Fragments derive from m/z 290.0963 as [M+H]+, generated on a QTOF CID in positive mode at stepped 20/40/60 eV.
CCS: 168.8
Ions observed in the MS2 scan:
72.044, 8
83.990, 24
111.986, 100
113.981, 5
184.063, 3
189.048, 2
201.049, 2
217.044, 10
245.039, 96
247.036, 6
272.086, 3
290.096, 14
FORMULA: C14H15N3O2S
SMILES: Cc1ccc(NC(=O)c2cscn2)cc1C(=O)N(C)C
NAME: N-[3-(dimethylcarbamoyl)-4-methylphenyl]-1,3-thiazole-4-carboxamide
